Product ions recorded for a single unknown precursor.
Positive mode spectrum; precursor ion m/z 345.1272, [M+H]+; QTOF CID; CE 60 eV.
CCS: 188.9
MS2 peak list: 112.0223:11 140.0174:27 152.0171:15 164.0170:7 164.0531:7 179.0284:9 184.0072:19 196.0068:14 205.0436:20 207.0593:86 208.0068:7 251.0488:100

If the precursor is [M+H]+, then M = 345.1272 - 1.0073 = 344.1199 Da.
Accurate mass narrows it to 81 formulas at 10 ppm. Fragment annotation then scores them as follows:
C18H20N2O3S +1.3 ppm, 100%
C13H21ClN6OS +3.8 ppm, 100%
C12H21N6O2PS +4.3 ppm, 94%
Tied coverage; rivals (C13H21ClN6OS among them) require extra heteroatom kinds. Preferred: C18H20N2O3S, +1.3 ppm, RDBE 10.
With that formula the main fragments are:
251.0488 C11H11N2O3S+, loss of C7H10
207.0593 C10H11N2OS+, loss of C8H10O2
205.0436 C10H9N2OS+, loss of C8H12O2
179.0284 C8H7N2OS+, loss of C10H14O2
Note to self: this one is Cc1c(C(=O)OCC2CC=CCC2)sc2nc3n(c(=O)c12)CCC3, C18H20N2O3S.
